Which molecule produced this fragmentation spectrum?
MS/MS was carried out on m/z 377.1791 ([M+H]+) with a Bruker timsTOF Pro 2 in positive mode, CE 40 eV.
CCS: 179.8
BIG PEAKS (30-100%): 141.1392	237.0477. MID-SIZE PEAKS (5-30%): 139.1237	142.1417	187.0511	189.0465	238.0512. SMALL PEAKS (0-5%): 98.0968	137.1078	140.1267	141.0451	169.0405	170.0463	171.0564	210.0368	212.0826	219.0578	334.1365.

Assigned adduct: [M+H]+. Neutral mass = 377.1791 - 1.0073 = 376.1718 Da.
10 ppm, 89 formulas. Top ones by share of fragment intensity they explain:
C12H22F2N10S +0.1 ppm, 92%
C14H20N10O3 -0.4 ppm, 92%
C20H26FN2O2P +0.6 ppm, 93%
C16H23F3N4O3 -1.1 ppm, 92%
C19H22F2N4O2 +2.0 ppm, 93%
Result: C19H22F2N4O2 (+2.0 ppm, RDBE 10). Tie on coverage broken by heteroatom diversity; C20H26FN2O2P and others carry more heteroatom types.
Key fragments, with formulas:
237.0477 C11H7F2N2O2+, loss of C8H16N2
219.0578 C11H8FN2O2+, loss of C8H15FN2
187.0511 C10H7N2O2+, loss of C9H16F2N2
141.1392 C8H17N2+, loss of C11H6F2N2O2
139.1237 C8H15N2+, loss of C11H8F2N2O2
98.0968 C6H12N+, loss of C13H11F2N3O2
These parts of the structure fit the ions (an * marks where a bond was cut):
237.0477 *C(=O)c1c[nH]nc1-c1cccc(OC(F)F)c1
187.0511 *Oc1cccc(-c2n[nH]cc2C(*)=O)c1
141.1392 *N1CCN2CCCCC2C1
139.1237 *N1CCN2CCCCC2C1
Assigned: 3-[3-(difluoromethoxy)phenyl]-4-{octahydro-1H-pyrido[1,2-a]pyrazine-2-carbonyl}-1H-pyrazole / C19H22F2N4O2 / c1cc(OC(F)F)cc(-c2n[nH]cc2C(=O)N2CCN3CCCCC3C2)c1
